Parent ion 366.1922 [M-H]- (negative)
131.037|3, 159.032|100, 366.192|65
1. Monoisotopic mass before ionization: 367.2008
2. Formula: C20H25N5O2
3. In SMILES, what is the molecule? O=c1ccc2cc(OCCCCc3nnnn3C3CCCCC3)ccc2[nH]1
4. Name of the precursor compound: 3,4-Dehydro Cilostazol
5. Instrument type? Orbitrap ID-X
6. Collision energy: NCE 20/30/60 merged
